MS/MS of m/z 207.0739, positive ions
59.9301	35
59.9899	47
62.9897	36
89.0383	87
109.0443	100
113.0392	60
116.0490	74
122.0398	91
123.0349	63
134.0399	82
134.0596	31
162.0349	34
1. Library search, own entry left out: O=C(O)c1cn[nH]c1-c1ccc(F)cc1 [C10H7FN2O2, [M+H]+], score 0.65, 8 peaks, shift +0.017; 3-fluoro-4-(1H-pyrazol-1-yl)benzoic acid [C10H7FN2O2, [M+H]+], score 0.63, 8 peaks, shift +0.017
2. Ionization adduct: [M+Na]+
3. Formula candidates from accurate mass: C6H14F2N2S (+0.6 ppm), C8H12N2O3 (-0.6 ppm)
4. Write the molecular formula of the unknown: C8H12N2O3
5. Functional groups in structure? carboxylic acid, urea
6. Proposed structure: O=C(O)CN1CCN(C2CC2)C1=O
7. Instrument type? Orbitrap ID-X
8. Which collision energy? 60% (normalized)
